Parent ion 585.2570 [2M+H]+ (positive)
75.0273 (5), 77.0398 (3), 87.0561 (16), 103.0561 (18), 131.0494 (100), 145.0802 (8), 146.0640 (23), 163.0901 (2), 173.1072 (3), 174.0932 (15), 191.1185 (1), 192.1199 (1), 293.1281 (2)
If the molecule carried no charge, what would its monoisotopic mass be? 292.1245
Which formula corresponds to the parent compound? C15H20N2O2S
MS2 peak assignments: 146.0640 C6H12NOS+, 131.0494 C9H7O+, 87.0561 C3H7N2O+
Predicted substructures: amide; lactam; thioether; benzene ring
Propose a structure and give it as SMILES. CSC(C)C(=O)N1CCNC(=O)CC1c1ccccc1
Instrument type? Bruker timsTOF Pro 2
Which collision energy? 60 eV
CCS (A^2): 233.9
